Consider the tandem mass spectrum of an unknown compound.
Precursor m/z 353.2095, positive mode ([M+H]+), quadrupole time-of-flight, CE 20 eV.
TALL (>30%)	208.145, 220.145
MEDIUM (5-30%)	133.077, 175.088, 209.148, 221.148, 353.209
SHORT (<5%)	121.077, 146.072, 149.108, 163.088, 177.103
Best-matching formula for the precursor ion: C19H25N6O+. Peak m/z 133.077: C8H9N2+. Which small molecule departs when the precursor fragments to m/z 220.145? C7H7N3. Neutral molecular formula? C19H24N6O. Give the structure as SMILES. CCN1C(=O)CCC(CNc2nccc(C)c2C#N)C1c1cnn(C)c1.
